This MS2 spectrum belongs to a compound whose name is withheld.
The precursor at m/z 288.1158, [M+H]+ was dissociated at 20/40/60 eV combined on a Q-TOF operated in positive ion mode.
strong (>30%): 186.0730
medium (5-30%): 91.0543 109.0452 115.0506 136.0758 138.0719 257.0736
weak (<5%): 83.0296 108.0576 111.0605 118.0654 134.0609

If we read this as [M+H]+, the neutral should be 288.1158 - 1.0073 = 287.1085 Da.
Accurate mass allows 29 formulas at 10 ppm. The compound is C12H15F2N3O3 (+1.3 ppm, 6 rings plus double bonds).
Key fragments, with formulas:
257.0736 C11H11F2N2O3+, loss of methylamine (CH5N)
186.0730 C9H10F2NO+, loss of C3H6N2O2
138.0719 C8H9FN+, loss of C4H7FN2O3
136.0758 C8H10NO+, loss of C4H6F2N2O2
115.0506 C4H7N2O2+, loss of C8H9F2NO
109.0452 C7H6F+, loss of C5H10FN3O3
91.0543 C7H7+, loss of C5H9F2N3O3
Substructures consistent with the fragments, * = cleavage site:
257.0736 *C(=O)NC(=O)CNc1cccc(OC(F)F)c1C
186.0730 *CNc1cccc(OC(F)F)c1C
136.0758 *CNc1cccc(O*)c1C
115.0506 *CC(=O)NC(=O)NC
Taken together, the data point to CNC(=O)NC(=O)CNc1cccc(OC(F)F)c1C (C12H15F2N3O3).
